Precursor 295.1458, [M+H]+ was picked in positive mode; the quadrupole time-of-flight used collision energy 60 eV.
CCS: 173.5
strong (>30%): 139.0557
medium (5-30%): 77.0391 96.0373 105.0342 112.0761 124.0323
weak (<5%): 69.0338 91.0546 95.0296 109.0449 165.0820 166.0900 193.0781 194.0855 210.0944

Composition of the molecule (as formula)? C15H19FN2O3
Resolved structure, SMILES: COc1ccc(CC(=O)NCCNC(=O)C2CC2)cc1F
Proposed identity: N-[2-(cyclopropylformamido)ethyl]-2-(3-fluoro-4-methoxyphenyl)acetamide
